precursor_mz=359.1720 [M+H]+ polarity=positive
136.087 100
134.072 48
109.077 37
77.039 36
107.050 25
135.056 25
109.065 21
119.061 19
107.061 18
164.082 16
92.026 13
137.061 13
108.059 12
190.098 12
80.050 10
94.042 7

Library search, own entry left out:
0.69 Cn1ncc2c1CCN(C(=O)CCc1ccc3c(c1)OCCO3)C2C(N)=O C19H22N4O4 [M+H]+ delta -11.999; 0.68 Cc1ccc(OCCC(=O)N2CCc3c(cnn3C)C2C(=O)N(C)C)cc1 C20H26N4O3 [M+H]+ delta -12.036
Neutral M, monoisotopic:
358.1641
What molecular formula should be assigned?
C18H22N4O4
SMILES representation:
COc1ccc(OCCC(=O)N2CCc3c(cnn3C)C2C(N)=O)cc1
Instrument:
Bruker timsTOF Pro 2
CE:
60 eV
Collision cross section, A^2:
177.4
